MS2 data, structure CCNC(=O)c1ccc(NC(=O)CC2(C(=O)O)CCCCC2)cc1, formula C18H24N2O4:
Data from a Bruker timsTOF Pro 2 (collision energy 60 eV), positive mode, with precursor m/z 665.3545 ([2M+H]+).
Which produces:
**major** 287.176 [C17H23N2O2+],333.181 [C18H25N2O4+]
**moderate** 120.045 [C7H6NO+],165.104 [C9H13N2O+],191.081 [C10H11N2O2+],216.139 [C14H18NO+],245.166 [C15H21N2O+],315.170 [C18H23N2O3+]
CCS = 251.1
